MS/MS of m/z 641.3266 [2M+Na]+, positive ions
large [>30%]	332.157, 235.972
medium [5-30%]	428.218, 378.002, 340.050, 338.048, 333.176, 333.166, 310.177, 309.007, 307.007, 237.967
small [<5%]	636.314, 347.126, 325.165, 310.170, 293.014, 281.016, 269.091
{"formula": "C15H23N3O4", "precursor_ion": "C30H46N6NaO8+", "fragments": "332.157 C15H23N3NaO4+", "smiles": "COCc1nc(C2COCCN2C(=O)C2CC(C)(C)C2)no1", "instrument": "Bruker timsTOF Pro 2", "collision_energy": "stepped 20/40/60 eV", "ccs": "238.1"}
